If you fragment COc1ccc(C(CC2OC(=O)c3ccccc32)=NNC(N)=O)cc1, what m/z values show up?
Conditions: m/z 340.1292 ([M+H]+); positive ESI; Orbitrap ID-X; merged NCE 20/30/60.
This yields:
mass/charge = 95.0488,105.0332,121.0645,131.0491,132.0443,133.0282,133.0647,135.0441,148.0757,279.1130,280.0970,297.1238,323.1030,340.1293
INTENSITY = 10,14,13,8,38,100,19,14,29,40,22,40,53,9
annotation = C6H7O+,C7H5O+,C8H9O+,C9H7O+,C8H6NO+,C8H5O2+,C9H9O+,C8H7O2+,C9H10NO+,C17H15N2O2+,C17H14NO3+,C17H17N2O3+,C18H15N2O4+,C18H18N3O4+
